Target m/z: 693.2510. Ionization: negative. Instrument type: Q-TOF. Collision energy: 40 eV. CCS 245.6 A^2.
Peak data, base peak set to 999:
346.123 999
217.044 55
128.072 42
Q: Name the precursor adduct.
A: [2M-H]-
Q: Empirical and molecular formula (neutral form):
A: C17H21N3O3S
Q: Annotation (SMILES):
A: Cc1nc(SCC(=O)N2CCC(C(=O)O)CC2)c(C#N)c(C)c1C
